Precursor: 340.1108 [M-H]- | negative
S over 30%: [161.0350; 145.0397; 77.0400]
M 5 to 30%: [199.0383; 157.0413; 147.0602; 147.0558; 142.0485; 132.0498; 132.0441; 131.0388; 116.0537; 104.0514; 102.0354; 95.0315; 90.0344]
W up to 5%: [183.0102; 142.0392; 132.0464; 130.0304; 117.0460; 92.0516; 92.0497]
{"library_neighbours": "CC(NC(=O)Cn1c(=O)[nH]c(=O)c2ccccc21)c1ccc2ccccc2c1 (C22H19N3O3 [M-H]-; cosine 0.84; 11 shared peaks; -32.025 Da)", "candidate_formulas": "C12H22Cl2FN5O (-1.4 ppm), C18H16FN3O3 (+1.5 ppm), C15H17F2N3O4 (-1.9 ppm), C13H14F3N7O (-9.1 ppm); 65 CHNOPSFCl formulas within 10 ppm", "formula": "C18H16FN3O3", "name": "2-(2,4-dioxo-1,2,3,4-tetrahydroquinazolin-1-yl)-N-[1-(4-fluorophenyl)ethyl]acetamide", "smiles": "CC(NC(=O)Cn1c(=O)[nH]c(=O)c2ccccc21)c1ccc(F)cc1", "instrument": "Bruker timsTOF Pro 2", "collision_energy": "60 eV", "ccs": "178.5"}
